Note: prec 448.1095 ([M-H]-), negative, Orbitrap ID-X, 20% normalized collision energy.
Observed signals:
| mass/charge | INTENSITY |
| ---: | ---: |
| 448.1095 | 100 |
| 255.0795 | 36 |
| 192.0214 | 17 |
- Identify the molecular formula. C21H24ClN3O4S
- Compound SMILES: CCN(CC)S(=O)(=O)c1ccc(C(=O)NC2CC(=O)N(c3ccc(Cl)cc3)C2)cc1
